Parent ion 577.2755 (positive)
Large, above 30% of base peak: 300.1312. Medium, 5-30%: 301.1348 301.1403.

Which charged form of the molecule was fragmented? [2M+Na]+
Which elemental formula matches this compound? C14H19N3O3
Key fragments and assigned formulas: 300.1312 C14H19N3NaO3+
Instrument: Bruker timsTOF Pro 2
Energy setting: 40 eV
Collision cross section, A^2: 241.9
